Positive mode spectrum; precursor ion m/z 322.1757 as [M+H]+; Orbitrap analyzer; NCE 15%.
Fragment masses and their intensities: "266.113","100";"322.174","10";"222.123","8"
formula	C16H23N3O4
smiles	COC(=O)c1ccc(N2CCC(NC(=O)OC(C)(C)C)C2)nc1
